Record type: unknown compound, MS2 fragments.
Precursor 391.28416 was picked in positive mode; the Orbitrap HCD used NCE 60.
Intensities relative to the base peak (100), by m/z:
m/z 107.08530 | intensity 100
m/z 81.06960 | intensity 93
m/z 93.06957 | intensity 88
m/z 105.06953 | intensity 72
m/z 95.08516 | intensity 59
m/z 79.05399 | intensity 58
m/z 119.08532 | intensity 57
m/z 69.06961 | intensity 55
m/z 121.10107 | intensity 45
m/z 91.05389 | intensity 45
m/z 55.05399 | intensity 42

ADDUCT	[M+H-H2O]+
FORMULA	C24H40O5
SMILES	C=C1CCC2C(C)(C)C(O)CCC2(C)C1CCC(C)CCOC(=O)CCC(=O)O
